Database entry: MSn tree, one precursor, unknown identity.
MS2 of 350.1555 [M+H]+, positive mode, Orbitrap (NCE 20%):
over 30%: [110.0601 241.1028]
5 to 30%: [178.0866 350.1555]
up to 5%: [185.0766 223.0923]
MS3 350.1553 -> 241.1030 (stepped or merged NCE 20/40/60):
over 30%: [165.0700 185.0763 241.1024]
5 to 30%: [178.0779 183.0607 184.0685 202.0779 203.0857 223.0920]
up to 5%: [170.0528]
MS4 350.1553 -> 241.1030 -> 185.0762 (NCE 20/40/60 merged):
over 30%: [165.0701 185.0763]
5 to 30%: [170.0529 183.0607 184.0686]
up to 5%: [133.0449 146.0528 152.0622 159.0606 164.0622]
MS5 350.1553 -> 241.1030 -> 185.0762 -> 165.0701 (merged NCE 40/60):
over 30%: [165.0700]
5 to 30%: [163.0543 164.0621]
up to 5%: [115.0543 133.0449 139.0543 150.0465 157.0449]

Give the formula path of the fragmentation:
C22H21FNO2+ -(C6H7NO)-> C16H14FO+ -(C3H4O)-> C13H10F+ -(FH)-> C13H9+
FORMULA: C22H20FNO2
SMILES: O=C(CCCc1ccc(-c2ccccc2F)cc1)Nc1ccc(O)cc1
NAME: CMPD1
